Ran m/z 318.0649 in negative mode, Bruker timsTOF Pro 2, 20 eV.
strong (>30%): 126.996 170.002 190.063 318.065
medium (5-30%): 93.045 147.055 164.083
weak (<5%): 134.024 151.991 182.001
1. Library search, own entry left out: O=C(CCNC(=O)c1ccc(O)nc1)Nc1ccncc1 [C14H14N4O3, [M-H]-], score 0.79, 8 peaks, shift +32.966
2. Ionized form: [M-H]-
3. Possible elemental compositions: C15H14ClN3O3 (-0.6 ppm), C8H13F4N5O2S (-1.4 ppm), C8H11ClFN9O2 (+4.2 ppm), C10H10N9O2P (+8.4 ppm); 65 CHNOPSFCl formulas within 10 ppm
4. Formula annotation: C15H14ClN3O3
5. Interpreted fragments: 190.063 C9H8N3O2-; 170.002 C7H5ClNO2-; 126.996 C6H4ClO-
6. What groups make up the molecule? amide, phenol, benzene ring, pyridine, aryl chloride
7. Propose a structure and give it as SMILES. Oc1ccc(C(=O)NCCC(=O)Nc2ccncc2)cc1Cl
8. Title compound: 3-[(3-chloro-4-hydroxyphenyl)formamido]-N-(pyridin-4-yl)propanamide
